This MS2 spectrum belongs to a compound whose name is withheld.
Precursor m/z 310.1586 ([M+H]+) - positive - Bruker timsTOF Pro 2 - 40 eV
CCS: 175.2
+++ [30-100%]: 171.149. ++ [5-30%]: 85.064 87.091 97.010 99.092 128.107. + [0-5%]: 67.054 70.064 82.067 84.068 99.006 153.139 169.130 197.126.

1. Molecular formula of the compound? C15H23N3O2S
2. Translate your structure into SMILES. N1(C(=O)NCc2cccs2)CCN(CC2CCCO2)CC1
3. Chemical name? 4-[(oxolan-2-yl)methyl]-N-[(thiophen-2-yl)methyl]piperazine-1-carboxamide
